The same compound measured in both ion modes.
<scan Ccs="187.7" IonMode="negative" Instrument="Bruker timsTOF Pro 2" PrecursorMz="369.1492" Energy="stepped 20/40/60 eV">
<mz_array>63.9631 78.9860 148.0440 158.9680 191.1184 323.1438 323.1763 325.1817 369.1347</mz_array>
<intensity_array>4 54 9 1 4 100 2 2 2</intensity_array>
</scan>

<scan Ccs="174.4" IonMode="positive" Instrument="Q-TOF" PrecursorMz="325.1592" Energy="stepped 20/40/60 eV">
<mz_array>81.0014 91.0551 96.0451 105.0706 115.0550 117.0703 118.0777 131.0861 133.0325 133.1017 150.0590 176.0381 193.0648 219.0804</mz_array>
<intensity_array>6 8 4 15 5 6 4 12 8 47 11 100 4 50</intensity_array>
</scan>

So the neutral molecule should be 324.1510 from 369.1492 as [M+HCOO]-, 324.1519 from 325.1592 as [M+H]+.
1. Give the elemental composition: C16H24N2O3S
2. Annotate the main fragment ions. from the [M+H]+ precursor, 176.0381 C6H10NO3S+, 150.0590 C5H12NO2S+, 133.1017 C10H13+, 131.0861 C10H11+, 105.0706 C8H9+
3. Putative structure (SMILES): Cc1cccc(C)c1C(C)NC(=O)N1CCC(S(C)(=O)=O)C1
